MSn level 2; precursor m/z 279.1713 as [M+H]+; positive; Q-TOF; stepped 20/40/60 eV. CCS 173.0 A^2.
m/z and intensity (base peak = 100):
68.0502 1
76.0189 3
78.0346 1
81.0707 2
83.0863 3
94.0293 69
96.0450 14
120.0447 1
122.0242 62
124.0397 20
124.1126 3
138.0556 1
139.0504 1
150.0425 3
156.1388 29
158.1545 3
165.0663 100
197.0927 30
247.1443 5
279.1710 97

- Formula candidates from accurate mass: C13H27O4P (-2.4 ppm), C15H22N2O3 (+3.5 ppm), C8H19FN8O2 (+9.1 ppm), C10H20F2N6O (-9.5 ppm), C15H25ClF2 (+9.8 ppm); 14 CHNOPSFCl formulas within 10 ppm
- Molecular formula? C15H22N2O3
- Which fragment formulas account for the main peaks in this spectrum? 247.1443 C14H19N2O2+, 197.0927 C9H13N2O3+, 165.0663 C8H9N2O2+, 156.1388 C9H18NO+, 124.0397 C6H6NO2+, 122.0242 C6H4NO2+, 96.0450 C5H6NO+, 94.0293 C5H4NO+
- Proposed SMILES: COCCN(C(=O)c1cncc(O)c1)C1CCC(C)C1
